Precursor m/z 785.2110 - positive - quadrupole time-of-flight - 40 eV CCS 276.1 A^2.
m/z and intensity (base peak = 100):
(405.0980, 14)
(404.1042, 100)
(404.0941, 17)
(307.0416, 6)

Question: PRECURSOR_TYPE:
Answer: [2M+Na]+
Question: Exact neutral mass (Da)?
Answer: 381.1123
Question: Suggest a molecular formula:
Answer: C17H21Cl2N5O
